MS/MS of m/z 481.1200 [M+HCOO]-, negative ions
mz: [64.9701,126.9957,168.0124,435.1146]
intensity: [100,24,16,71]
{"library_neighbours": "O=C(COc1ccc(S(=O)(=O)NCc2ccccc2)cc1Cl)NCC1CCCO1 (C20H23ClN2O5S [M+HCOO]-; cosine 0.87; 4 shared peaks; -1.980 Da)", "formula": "C21H25ClN2O4S", "groups": "amide, sulfonamide, benzene ring, aryl chloride", "smiles": "O=C(COc1ccc(S(=O)(=O)NCc2ccccc2)cc1Cl)N1CCCCCC1", "instrument": "Orbitrap ID-X", "collision_energy": "stepped or merged NCE 15/20/60"}
